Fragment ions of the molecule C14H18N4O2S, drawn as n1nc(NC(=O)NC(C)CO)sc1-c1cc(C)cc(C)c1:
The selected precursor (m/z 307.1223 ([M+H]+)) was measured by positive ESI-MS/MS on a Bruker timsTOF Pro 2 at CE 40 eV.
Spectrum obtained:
S (over 30%) at m/z 132.081 164.053 206.075 [C10H12N3S+] 232.054 [C11H10N3OS+].
M (5 to 30%) at m/z 75.001 105.070 [C8H9+] 131.073 147.092.
W (up to 5%) at m/z 116.049 119.086 130.065 137.042 166.049 189.049 [C10H9N2S+] 208.070 234.051.
Ion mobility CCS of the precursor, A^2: 175.9
